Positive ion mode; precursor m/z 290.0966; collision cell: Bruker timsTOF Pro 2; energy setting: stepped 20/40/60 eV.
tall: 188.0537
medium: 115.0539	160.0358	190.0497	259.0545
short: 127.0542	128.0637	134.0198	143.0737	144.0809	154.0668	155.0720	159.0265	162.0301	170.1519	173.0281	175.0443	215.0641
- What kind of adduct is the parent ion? [M+H]+
- What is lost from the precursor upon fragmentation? CH5N (methylamine) to 259.0545
- What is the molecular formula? C14H15N3O2S
- Enter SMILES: CNC(=O)NC(=O)CNc1cccc(-c2ccsc2)c1
